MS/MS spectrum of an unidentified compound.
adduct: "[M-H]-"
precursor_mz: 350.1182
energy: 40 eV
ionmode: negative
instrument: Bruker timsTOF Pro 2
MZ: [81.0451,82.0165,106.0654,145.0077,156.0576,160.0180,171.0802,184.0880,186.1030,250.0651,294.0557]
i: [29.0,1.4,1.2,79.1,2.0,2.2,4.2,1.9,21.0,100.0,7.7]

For [M-H]- the neutral molecule weighs 350.1182 + 1.0073 = 351.1255.
74 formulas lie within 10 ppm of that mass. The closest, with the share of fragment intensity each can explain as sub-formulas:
C14H15F2N7O2 -0.2 ppm, 100%
C16H21N3O4S +0.6 ppm, 100%
C17H14FN7O +3.1 ppm, 100%
C10H22N7O3PS +3.5 ppm, 100%
On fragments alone C16H21N3O4S and C14H15F2N7O2 are a draw. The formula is C16H21N3O4S (+0.6 ppm, RDBE 8).
Product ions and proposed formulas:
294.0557 C12H12N3O4S-, loss of butene (C4H8)
250.0651 C11H12N3O2S-, loss of a Boc group, as isobutene + CO2 (C5H8O2)
145.0077 C4H5N2O2S-, loss of C12H15NO2
81.0451 C4H5N2-, loss of C12H15NO4S
Fragment-to-structure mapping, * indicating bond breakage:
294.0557 *OC(=O)c1cccc(C)c1NS(=O)(=O)c1ccnn1C
250.0651 *c1cccc(C)c1NS(=O)(=O)c1ccnn1C
145.0077 *S(=O)(=O)c1ccnn1C
81.0451 *c1ccnn1C
The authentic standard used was tert-butyl 3-methyl-2-(1-methyl-1H-pyrazole-5-sulfonamido)benzoate, C16H21N3O4S, SMILES S(=O)(=O)(Nc1c(C)cccc1C(=O)OC(C)(C)C)c1ccnn1C.
